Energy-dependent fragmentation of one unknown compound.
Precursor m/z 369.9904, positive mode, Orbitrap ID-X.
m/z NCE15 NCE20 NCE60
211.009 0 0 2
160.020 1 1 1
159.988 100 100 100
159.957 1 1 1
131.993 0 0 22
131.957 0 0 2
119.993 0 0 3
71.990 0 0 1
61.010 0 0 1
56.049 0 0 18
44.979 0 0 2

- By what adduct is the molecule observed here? [M+H]+
- Major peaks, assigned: 159.988 C5H6NOS2+, 131.993 C4H6NS2+, 56.049 C3H6N+
- Molecular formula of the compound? C14H12ClN3OS3
- Suggested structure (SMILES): O=C(CSC1=NCCS1)Nc1nc(-c2ccc(Cl)cc2)cs1
